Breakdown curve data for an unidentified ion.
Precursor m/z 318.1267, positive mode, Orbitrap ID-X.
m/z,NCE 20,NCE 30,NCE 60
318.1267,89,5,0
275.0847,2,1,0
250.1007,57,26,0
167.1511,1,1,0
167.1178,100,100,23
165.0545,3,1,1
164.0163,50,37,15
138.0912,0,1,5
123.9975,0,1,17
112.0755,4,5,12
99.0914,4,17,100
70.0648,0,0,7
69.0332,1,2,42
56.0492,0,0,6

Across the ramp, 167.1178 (C9H15N2O+) is the base peak at the low end and 99.0914 (C5H11N2+) at the high end.
- Ion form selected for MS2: [M+H]+
- Major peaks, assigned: 250.1007 C12H16N3OS+, 167.1178 C9H15N2O+, 164.0163 C8H6NOS+, 112.0755 C6H10NO+, 99.0914 C5H11N2+, 69.0332 C4H5O+
- From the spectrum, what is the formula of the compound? C16H19N3O2S
- Inferred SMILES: O=C(C1CC1)N1CCN(Cc2nc(-c3ccco3)cs2)CC1
